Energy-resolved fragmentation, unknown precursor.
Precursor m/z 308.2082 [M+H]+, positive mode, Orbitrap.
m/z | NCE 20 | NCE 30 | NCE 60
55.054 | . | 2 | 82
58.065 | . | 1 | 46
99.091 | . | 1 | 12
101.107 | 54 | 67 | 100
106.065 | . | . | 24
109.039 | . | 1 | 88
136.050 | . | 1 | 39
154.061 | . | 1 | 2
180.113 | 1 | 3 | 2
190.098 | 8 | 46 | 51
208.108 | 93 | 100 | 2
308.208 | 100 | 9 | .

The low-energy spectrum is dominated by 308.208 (C15H26N5O2+), the high-energy spectrum by 101.107 (C5H13N2+).
{"fragments": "208.108 C10H14N3O2+, 190.098 C10H12N3O+, 136.050 C6H6N3O+, 109.039 C5H5N2O+, 106.065 C7H8N+, 101.107 C5H13N2+, 99.091 C5H11N2+, 58.065 C3H8N+", "formula": "C15H25N5O2", "smiles": "COc1nccc(C(=O)NCC(C)(C)N2CCN(C)CC2)n1"}
